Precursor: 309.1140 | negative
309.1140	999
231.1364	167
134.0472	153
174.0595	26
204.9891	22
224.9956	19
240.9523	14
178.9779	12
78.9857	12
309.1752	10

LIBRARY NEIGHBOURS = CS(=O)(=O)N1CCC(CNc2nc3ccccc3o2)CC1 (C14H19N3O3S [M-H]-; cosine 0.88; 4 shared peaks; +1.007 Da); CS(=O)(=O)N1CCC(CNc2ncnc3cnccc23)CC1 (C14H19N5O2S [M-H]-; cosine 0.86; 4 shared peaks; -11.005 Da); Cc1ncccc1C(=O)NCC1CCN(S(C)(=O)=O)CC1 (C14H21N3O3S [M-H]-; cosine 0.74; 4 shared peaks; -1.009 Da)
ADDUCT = [M-H]-
NEUTRAL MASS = 310.1212
FORMULA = C12H18N6O2S
PRECURSOR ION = C12H17N6O2S-
SMILES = CS(=O)(=O)N1CCC(CNc2ncnc3[nH]ncc23)CC1
INSTRUMENT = Orbitrap ID-X
COLLISION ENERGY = NCE 20%
